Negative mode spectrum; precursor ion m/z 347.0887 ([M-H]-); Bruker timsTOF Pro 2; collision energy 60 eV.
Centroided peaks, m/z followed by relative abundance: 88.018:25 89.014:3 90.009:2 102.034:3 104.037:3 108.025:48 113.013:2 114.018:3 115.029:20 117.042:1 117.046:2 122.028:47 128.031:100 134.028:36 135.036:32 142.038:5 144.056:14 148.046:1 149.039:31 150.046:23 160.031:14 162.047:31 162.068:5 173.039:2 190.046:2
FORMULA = C15H11F3N6O
NAME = N-(2,5-difluorophenyl)-2-{[2-fluoro-5-(1H-1,2,3,4-tetrazol-1-yl)phenyl]amino}acetamide
SMILES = c1cc(-n2cnnn2)cc(NCC(=O)Nc2cc(F)ccc2F)c1F
